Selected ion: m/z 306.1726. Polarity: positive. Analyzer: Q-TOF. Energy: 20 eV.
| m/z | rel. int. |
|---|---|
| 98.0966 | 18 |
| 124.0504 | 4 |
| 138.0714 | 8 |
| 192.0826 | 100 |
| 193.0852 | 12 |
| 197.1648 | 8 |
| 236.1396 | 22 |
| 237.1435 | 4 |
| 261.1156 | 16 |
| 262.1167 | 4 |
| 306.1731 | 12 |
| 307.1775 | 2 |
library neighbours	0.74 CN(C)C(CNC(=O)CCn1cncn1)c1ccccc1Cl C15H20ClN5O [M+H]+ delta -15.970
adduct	[M+H]+
formula	C15H20FN5O
smiles	CN(C)C(CNC(=O)CCn1cncn1)c1cccc(F)c1
name	N-[2-(dimethylamino)-2-(3-fluorophenyl)ethyl]-3-(1H-1,2,4-triazol-1-yl)propanamide
